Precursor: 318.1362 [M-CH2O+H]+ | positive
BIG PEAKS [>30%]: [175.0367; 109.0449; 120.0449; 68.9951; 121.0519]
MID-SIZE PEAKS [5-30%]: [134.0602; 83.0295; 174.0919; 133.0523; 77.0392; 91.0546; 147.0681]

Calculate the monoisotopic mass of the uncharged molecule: 347.1394. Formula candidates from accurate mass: C16H18FN5O3 (+0.3 ppm), C19H25NOS2 (+5.0 ppm), C10H23ClFN5O5 (+6.7 ppm), C24H17N3 (-7.9 ppm), C13H28ClFNO4P (-9.7 ppm); 63 CHNOPSFCl formulas within 10 ppm. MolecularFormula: C16H18FN5O3. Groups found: amide, lactam, secondary amine, benzene ring, piperazine, aryl fluoride. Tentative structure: C1CNCC(=O)N1CC(=O)NC(c1noc(C)n1)c1ccccc1F. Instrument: Bruker timsTOF Pro 2. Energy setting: 60 eV. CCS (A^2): 171.9.
